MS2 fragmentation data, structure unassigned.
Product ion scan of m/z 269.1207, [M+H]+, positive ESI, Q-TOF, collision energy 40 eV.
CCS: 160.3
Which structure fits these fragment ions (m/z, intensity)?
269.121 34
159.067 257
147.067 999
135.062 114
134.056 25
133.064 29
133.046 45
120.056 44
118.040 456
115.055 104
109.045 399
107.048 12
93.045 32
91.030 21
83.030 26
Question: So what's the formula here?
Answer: C15H13FN4
Question: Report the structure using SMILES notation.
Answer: Fc1ccccc1C1CN(c2ncnc3[nH]ccc23)C1
